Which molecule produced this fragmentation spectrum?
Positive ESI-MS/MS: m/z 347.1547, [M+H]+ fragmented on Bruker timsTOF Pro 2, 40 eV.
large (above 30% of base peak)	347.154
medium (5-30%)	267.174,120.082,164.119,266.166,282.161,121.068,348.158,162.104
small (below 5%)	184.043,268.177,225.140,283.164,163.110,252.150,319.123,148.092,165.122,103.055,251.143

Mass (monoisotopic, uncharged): 346.1463. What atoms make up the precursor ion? C17H23N4O2S+. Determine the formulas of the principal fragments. 267.174 C17H21N3+, 164.119 C9H14N3+, 120.082 C8H10N+. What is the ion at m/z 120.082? C8H10N+. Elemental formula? C17H22N4O2S. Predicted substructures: sulfonamide; benzene ring; pyrimidine. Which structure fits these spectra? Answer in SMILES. Cc1nc2c(c(NCc3ccc(S(N)(=O)=O)c(C)c3)n1)CCCC2.
